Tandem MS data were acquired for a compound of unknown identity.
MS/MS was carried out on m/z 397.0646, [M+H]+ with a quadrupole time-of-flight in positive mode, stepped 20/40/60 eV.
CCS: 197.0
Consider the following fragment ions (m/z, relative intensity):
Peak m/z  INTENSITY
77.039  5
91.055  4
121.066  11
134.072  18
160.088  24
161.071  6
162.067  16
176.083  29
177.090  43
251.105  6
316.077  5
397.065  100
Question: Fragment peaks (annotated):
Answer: 176.083 C9H10N3O+, 162.067 C8H8N3O+, 161.071 C9H9N2O+, 160.088 C9H10N3+, 134.072 C7H8N3+
Question: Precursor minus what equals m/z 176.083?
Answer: C6H7NO4S2
Question: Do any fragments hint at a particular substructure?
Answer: 77.039 = phenyl
Question: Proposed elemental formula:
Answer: C15H16N4O5S2
Question: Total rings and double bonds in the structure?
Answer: 10
Question: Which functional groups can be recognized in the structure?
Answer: aniline nitrogen, sulfonamide, benzene ring, furan, pyrazole
Question: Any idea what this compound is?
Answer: N1-[4-methyl-3-(5-methylfuran-2-yl)-1H-pyrazol-5-yl]benzene-1,4-disulfonamide
Question: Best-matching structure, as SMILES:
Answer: Cc1ccc(-c2n[nH]c(NS(=O)(=O)c3ccc(S(N)(=O)=O)cc3)c2C)o1
